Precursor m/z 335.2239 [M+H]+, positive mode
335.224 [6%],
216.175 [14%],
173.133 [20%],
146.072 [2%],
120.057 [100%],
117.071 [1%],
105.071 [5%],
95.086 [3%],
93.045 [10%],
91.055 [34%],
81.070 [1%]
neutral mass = 334.2157
candidate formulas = C21H26N4 (+2.6 ppm), C11H24F2N10 (+3.8 ppm), C10H26N10O3 (-6.9 ppm), C18H30N4S (-7.5 ppm), C14H31N4O3P (+9.7 ppm); 20 CHNOPSFCl formulas within 10 ppm
formula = C21H26N4
fragments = 216.175 C15H22N+; 173.133 C13H17+; 120.057 C6H6N3+; 105.071 C8H9+; 91.055 C7H7+
diagnostic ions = 91.055 = benzyl/tropylium
smiles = CC(NC(c1ccccc1)C1CCCCC1)c1nnc2ccccn12
instrument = Bruker timsTOF Pro 2
collision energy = 20/40/60 eV combined
ccs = 181.0
